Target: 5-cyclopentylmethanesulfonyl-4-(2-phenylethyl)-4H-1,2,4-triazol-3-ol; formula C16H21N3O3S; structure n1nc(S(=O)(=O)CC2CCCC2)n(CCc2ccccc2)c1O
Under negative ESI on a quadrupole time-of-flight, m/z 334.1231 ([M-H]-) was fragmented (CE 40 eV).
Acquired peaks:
(147.0485, 100) = C6H11O2S-
(230.0615, 27)
(63.9626, 17) = O2S-
(146.9745, 3) = C2HN3O3S-
CCS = 182.7
